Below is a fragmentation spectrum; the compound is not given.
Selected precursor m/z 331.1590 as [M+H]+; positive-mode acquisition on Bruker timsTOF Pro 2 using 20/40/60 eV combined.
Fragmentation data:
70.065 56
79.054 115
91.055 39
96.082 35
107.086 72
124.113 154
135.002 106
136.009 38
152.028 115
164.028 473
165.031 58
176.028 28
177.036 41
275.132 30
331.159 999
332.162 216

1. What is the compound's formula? C17H22N4OS
2. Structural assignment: CCC(=O)N1CCCC1C1CCCN1c1ncnc2ccsc12
